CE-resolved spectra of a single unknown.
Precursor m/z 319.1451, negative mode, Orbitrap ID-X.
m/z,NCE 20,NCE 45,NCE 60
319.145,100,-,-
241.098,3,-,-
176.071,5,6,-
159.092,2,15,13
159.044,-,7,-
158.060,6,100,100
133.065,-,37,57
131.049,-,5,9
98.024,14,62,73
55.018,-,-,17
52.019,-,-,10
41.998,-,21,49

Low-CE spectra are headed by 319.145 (C20H19N2O2-); high-CE spectra are headed by 158.060 (C10H8NO-).
Question: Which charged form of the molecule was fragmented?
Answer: [M-H]-
Question: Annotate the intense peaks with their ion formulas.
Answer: 159.092 C10H11N2-, 158.060 C10H8NO-, 133.065 C9H9O-, 98.024 C4H4NO2-, 55.018 C3H3O-, 41.998 CNO-
Question: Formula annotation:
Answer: C20H20N2O2
Question: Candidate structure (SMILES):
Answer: O=C(CCC(=O)c1ccccc1)NCCc1c[nH]c2ccccc12
